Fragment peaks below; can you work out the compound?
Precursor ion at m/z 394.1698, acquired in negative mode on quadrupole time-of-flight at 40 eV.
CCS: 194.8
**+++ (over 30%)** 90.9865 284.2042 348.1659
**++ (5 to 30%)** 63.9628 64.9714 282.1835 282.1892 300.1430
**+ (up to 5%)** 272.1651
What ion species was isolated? [M+HCOO]-. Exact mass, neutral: 349.1712. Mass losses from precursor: CH2O2 (formic acid from the adduct) to 348.1659. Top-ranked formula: C19H27NO3S. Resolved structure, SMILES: Cc1ccccc1C1(CNC(=O)C2CCS(=O)(=O)C2)CCCCC1.
